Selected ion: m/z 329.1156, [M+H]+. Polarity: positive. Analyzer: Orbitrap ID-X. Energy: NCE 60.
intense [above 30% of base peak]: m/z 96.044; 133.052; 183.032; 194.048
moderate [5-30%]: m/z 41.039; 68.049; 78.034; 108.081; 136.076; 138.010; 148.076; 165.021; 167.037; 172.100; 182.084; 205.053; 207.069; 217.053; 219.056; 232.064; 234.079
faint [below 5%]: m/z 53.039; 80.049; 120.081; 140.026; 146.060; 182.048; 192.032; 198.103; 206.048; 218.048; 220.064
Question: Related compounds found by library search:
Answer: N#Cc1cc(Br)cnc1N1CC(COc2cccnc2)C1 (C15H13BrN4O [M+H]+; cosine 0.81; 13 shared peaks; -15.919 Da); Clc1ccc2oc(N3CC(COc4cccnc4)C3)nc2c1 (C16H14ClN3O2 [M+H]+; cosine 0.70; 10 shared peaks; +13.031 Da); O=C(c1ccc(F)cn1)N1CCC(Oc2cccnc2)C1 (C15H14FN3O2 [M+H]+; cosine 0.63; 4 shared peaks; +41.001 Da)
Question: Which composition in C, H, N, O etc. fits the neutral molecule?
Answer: C17H17ClN4O
Question: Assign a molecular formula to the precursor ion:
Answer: C17H18ClN4O+
Question: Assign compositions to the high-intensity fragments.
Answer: 217.053 C12H10ClN2+; 194.048 C9H9ClN3+; 96.044 C5H6NO+
Question: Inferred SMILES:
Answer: Cc1nc(N2CC(COc3cccnc3)C2)c(C#N)c(C)c1Cl
Question: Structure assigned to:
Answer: 5-chloro-4,6-dimethyl-2-{3-[(pyridin-3-yloxy)methyl]azetidin-1-yl}pyridine-3-carbonitrile
